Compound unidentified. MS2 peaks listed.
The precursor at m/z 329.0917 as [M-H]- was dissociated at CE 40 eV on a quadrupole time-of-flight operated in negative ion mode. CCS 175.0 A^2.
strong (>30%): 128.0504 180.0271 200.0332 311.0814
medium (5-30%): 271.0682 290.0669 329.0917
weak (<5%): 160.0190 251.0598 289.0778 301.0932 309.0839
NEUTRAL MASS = 330.0980
PRECURSOR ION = C18H12F3N2O-
FRAGMENTS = 311.0814 C18H10F3N2-; 271.0682 C18H8FN2-; 200.0332 C9H5F3NO-; 180.0271 C9H4F2NO-; 128.0504 C9H6N-
NEUTRAL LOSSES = H2O (water) to 311.0814
FORMULA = C18H13F3N2O
RDBE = 12
GROUPS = amide, benzene ring, pyridine, trifluoromethyl
SMILES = c12cccnc1ccc(C(=O)Nc1cc(C(F)(F)F)ccc1C)c2
